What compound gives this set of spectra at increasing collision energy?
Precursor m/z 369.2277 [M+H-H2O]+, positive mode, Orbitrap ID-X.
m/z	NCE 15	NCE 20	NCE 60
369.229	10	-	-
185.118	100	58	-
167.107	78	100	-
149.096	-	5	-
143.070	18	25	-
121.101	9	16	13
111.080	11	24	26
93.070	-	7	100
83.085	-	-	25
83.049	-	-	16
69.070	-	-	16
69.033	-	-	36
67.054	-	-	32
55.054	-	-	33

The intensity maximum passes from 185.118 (C10H17O3+) at low energy to 93.070 (C7H9+) at high energy.
Question: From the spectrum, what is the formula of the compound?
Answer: C20H34O7
Question: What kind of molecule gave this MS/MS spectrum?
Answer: Organic acids and derivatives > Carboxylic acids and derivatives > Dicarboxylic acids and derivatives
Question: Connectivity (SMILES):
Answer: CC(O)CC1CCC(C(C)C(=O)OC(C)CC2CCC(C(C)C(=O)O)O2)O1
